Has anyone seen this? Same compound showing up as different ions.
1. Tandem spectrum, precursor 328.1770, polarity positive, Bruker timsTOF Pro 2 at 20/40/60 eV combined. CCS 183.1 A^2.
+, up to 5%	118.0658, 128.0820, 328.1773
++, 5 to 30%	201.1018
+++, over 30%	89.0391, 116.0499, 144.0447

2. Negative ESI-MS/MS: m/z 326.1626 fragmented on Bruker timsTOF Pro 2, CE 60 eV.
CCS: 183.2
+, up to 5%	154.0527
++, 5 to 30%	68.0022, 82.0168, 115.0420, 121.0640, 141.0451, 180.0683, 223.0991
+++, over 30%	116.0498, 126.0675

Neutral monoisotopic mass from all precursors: 327.1697 from 328.1770 as [M+H]+, 327.1699 from 326.1626 as [M-H]-.
Formula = C17H21N5O2
Fragments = from the [M-H]- precursor, 223.0991 C13H11N4-; 141.0451 C9H5N2-; 126.0675 C5H8N3O-; 116.0498 C8H6N-; 68.0022 C2N2O-
Smiles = CN(C)Cc1nc(C(C)(C)NC(=O)c2cc3ccccc3[nH]2)no1
